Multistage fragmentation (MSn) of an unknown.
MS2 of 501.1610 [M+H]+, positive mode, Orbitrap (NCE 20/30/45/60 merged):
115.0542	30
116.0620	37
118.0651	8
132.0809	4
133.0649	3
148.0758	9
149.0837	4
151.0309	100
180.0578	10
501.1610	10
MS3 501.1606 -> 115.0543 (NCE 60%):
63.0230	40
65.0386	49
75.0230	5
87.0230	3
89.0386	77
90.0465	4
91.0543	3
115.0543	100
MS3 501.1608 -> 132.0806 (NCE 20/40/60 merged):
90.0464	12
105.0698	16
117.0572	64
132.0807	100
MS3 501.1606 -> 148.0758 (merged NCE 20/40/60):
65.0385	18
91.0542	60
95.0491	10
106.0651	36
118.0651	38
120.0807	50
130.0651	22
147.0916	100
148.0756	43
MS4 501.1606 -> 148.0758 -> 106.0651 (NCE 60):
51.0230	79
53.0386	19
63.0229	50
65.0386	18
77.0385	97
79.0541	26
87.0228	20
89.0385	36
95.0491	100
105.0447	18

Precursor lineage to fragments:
C26H30ClN2O4S+ -(C17H23ClN2O4S)-> C9H7+
C26H30ClN2O4S+ -(C17H20ClNO4S)-> C9H10N+
C26H30ClN2O4S+ -(C17H20ClNO3S)-> C9H10NO+ -(C2H2O)-> C7H8N+
Suggest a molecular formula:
C26H29ClN2O4S
Identify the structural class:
Sulfanilides
Annotated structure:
COc1ccc(S(=O)(=O)N(CCO)c2ccccc2CN(C)CC=Cc2ccc(Cl)cc2)cc1
Molecule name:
kn-93
